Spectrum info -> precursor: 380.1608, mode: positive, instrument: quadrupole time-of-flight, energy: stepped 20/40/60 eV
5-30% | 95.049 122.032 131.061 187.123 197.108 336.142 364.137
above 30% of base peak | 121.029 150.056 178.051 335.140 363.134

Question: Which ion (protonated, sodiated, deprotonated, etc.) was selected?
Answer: [M+H]+
Question: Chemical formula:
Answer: C21H21N3O4
Question: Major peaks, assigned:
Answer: 363.134 C21H19N2O4+, 335.140 C20H19N2O3+, 178.051 C9H8NO3+, 150.056 C8H8NO2+, 121.029 C7H5O2+
Question: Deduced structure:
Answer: NC(=O)c1ccccc1OCC(=O)N1c2ccccc2NC(=O)C12CCCC2
